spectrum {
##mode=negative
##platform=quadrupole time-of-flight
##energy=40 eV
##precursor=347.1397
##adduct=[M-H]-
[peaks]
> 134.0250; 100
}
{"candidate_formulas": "C13H24N4O5S (+0.7 ppm), C17H24F3O2P (+1.1 ppm), C21H20N2O3 (-1.2 ppm), C11H26FN2O7P (+2.3 ppm), C20H25ClO3 (-6.5 ppm); 66 CHNOPSFCl formulas within 10 ppm", "formula": "C21H20N2O3", "fragments": "134.0250 C7H4NO2-", "groups": "amide, benzene ring, pyridine", "smiles": "CC(Oc1ccccc1NC(=O)c1ccn(C)c(=O)c1)c1ccccc1"}
